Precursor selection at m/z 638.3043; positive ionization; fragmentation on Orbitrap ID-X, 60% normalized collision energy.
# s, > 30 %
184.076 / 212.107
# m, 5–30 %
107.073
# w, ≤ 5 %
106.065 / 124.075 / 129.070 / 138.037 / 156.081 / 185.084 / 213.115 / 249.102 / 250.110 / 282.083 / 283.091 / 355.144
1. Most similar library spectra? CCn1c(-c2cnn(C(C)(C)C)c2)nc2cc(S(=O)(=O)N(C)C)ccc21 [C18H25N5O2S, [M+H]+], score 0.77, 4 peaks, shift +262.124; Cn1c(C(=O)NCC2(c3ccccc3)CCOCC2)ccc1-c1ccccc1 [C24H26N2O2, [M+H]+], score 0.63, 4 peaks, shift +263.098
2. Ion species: [M+H]+
3. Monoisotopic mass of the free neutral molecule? 637.2974
4. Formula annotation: C38H43N3O4S
5. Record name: Fiboflapon
6. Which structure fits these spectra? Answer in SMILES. CCOc1ccc(-c2ccc(Cn3c(CC(C)(C)C(=O)O)c(SC(C)(C)C)c4cc(OCc5ccc(C)cn5)ccc43)cc2)cn1
